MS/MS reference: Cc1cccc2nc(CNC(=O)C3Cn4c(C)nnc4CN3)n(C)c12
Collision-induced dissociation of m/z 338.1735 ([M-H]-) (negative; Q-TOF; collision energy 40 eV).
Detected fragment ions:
tall (>30%): 95.049, 108.057 [C5H6N3-], 135.067 [C6H7N4-], 137.083 [C6H9N4-], 145.077 [C9H9N2-] | medium (5-30%): 82.042 [C3H4N3-], 96.057 [C4H6N3-], 107.038 [C4H3N4-], 109.052 [C4H5N4-], 111.067 [C4H7N4-], 116.051 [C8H6N-], 123.066 [C5H7N4-], 144.069 [C9H8N2-], 159.092 [C10H11N2-], 243.125 [C13H15N4O-] | short (<5%): 163.060 [C7H7N4O-]
